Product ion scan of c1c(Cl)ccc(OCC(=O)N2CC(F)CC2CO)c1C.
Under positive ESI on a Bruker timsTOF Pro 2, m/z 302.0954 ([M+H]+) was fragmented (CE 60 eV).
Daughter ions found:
abundant [30-100%]: [125.0164 89.0390 [C7H5+]]
less abundant [5-30%]: [130.0668 [C6H9FNO+] 102.0718 [C5H9FN+] 99.0002 91.0545 [C7H7+] 90.0463 [C7H6+] 88.0561 [C4H7FN+] 82.0657 [C5H8N+] 80.0503]
low abundance [0-5%]: [110.0606 100.0558 [C5H7FN+]]
